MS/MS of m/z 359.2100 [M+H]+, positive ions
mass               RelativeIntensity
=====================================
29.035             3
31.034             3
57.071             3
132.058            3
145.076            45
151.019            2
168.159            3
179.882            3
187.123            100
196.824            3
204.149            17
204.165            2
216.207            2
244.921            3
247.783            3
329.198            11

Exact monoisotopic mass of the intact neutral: 358.2005. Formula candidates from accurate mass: C16H33ClF2N2S (+1.7 ppm), C19H26N4O3 (+6.2 ppm), C19H34O2S2 (+7.5 ppm), C13H27N8O2P (+9.1 ppm); 42 CHNOPSFCl formulas within 10 ppm. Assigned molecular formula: C19H26N4O3. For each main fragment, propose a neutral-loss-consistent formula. 329.198 C18H25N4O2+, 204.149 C12H18N3+, 145.076 C9H9N2+. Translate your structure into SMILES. CCc1noc(C)c1CN1CCC(Oc2ccnc(CNC(C)=O)c2)C1. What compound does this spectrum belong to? N-{[4-({1-[(3-ethyl-5-methyl-1,2-oxazol-4-yl)methyl]pyrrolidin-3-yl}oxy)pyridin-2-yl]methyl}acetamide. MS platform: Bruker timsTOF Pro 2. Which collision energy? 20/40/60 eV combined. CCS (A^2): 184.7.
